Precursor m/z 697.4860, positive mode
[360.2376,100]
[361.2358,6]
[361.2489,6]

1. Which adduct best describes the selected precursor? [2M+Na]+
2. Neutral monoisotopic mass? 337.2478
3. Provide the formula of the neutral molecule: C17H31N5O2
4. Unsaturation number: 5
5. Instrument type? Bruker timsTOF Pro 2
6. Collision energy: 20 eV
7. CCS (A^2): 272.7
